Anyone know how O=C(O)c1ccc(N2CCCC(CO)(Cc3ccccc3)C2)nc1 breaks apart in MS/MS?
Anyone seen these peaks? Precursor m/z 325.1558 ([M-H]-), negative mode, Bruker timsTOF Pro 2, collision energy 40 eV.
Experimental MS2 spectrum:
faint at m/z 91.0554 [C7H7-]	112.0757 [C6H10NO-]	145.1021 [C11H13-]	202.1238 [C13H16NO-].
moderate at m/z 76.0191 [C5H2N-]	93.0459 [C5H5N2-]	251.1554 [C17H19N2-].
intense at m/z 281.1670 [C18H21N2O-].
